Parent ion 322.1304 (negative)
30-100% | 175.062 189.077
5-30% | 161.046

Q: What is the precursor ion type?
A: [M-H]-
Q: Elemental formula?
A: C17H17N5O2
Q: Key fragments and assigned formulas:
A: 189.077 C9H9N4O-; 175.062 C8H7N4O-; 161.046 C7H5N4O-
Q: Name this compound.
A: N-benzyl-2-(4-oxo-4,6,7,8-tetrahydro-3H-pyrrolo[2,1-f]purin-3-yl)acetamide
Q: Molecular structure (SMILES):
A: O=C(Cn1cnc2nc3n(c2c1=O)CCC3)NCc1ccccc1
Q: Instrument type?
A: Orbitrap ID-X
Q: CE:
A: NCE 30%
